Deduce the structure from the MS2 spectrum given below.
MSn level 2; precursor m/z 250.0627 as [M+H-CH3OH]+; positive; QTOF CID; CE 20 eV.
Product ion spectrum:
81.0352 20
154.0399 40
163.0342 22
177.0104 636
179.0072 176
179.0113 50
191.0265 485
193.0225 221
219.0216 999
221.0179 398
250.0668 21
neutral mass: 281.0819
precursor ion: C13H13ClNO2+
fragments: 219.0216 C12H8ClO2+; 191.0265 C11H8ClO+; 177.0104 C10H6ClO+
formula: C14H16ClNO3
groups: ester; lactam; methoxy; benzene ring; aryl chloride
smiles: COC(=O)C1CCC(=O)N(C)C1c1cccc(Cl)c1
